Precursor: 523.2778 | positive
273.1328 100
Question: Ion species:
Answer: [2M+Na]+
Question: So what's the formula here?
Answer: C12H18N4O2
Question: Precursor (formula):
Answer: C24H36N8NaO4+
Question: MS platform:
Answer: Bruker timsTOF Pro 2
Question: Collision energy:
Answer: stepped 20/40/60 eV
Question: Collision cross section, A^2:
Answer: 251.0
